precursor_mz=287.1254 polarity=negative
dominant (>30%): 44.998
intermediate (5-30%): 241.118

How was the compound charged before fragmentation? [M+HCOO]-. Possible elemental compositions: C11H18N2O4 (+2.2 ppm), C8H19FN2O5 (-2.5 ppm), C9H20F2N2OS (+3.1 ppm), C12H14N6 (-3.3 ppm), C14H17F3 (-4.3 ppm). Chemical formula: C11H18N2O4. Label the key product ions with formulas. 241.118 C11H17N2O4-, 44.998 CHO2-. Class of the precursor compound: Carboxylic acids and derivatives / Carboxylic acid derivatives. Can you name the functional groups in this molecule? amide, imide. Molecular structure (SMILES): C(CCCN(O)C(C)=O)CN1C(=O)CCC1=O. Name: UNII-73HDP58ZFK. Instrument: Orbitrap ID-X. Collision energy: NCE 15.
